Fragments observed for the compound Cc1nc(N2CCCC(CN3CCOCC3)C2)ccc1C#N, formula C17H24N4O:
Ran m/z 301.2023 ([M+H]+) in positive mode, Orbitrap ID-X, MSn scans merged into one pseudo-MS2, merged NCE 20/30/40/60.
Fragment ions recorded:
>30%: [160.0868 [C9H10N3+] 214.1339 [C13H16N3+] 301.2024 [C17H25N4O+]]
5-30%: [63.0228 [C5H3+] 81.0698 [C6H9+] 90.0337 [C6H4N+] 100.0755 [C5H10NO+] 117.0446 [C7H5N2+] 119.0603 [C7H7N2+] 133.0759 [C8H9N2+] 135.0552 146.0712 [C8H8N3+]]
